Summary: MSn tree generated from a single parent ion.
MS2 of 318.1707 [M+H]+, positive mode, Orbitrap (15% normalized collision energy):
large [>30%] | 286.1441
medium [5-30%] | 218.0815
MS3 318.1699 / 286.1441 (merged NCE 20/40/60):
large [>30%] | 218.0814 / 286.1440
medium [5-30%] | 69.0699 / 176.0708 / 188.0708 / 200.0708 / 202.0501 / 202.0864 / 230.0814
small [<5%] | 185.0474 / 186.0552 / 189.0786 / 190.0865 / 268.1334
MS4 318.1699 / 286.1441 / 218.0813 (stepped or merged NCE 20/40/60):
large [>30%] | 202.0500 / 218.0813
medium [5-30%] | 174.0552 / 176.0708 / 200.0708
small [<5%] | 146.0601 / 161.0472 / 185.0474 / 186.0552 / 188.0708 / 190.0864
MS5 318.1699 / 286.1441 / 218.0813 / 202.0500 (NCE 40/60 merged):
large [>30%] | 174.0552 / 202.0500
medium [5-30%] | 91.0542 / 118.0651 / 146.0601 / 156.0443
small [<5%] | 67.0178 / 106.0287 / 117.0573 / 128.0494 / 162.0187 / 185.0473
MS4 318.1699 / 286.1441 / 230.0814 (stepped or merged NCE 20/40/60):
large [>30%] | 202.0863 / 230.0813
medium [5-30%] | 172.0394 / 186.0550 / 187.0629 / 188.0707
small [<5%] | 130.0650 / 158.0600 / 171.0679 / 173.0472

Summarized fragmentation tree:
C18H24NO4+, minus CH4O gives C17H20NO3+, minus C5H8 gives C12H12NO3+, minus CH4 gives C11H8NO3+
C18H24NO4+, minus CH4O gives C17H20NO3+, minus C4H8 gives C13H12NO3+
FORMULA	C18H23NO4
CLASS	Organoheterocyclic compounds > Furopyridines
NP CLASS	Alkaloids; Anthranilic acid alkaloids; Quinoline alkaloids
SMILES	COc1c2c(nc3occc13)C(CC=C(C)C)(OC)C(O)CC2
NAME	Haplophyllidine
